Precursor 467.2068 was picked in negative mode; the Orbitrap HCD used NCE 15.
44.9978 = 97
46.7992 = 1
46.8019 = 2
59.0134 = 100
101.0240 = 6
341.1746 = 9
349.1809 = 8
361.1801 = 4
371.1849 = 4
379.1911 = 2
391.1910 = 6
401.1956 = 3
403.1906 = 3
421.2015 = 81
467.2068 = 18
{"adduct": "[M+HCOO]-", "neutral_mass": "422.2105", "formula": "C23H31FO6", "diagnostic_ions": "59.0134 = acetate or sugar cross-ring ion", "class": "Steroids and steroid derivatives / Pregnane steroids", "groups": "ester, ketone, alcohol, steroid-type tetracycle", "smiles": "CC(=O)OCC(=O)C1(O)CCC2C3CCC4=CC(=O)CCC4(C)C3(F)C(O)CC21C", "name": "Fludrocortisone acetate"}
